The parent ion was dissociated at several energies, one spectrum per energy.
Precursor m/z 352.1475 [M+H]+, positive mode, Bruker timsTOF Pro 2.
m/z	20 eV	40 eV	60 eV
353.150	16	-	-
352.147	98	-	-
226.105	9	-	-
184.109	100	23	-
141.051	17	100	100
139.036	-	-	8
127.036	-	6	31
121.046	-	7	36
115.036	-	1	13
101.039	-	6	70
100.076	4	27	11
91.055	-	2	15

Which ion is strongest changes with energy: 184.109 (C8H14N3O2+) at the low end, 141.051 (C8H7F2+) at the high end.
FORMULA	C17H19F2N3O3
NAME	3-(2,3-difluorophenyl)-1-[(2R,6R)-2-methyl-6-(3-methyl-1,2,4-oxadiazol-5-yl)morpholin-4-yl]propan-1-one
SMILES	Cc1noc(C2CN(C(=O)CCc3cccc(F)c3F)CC(C)O2)n1
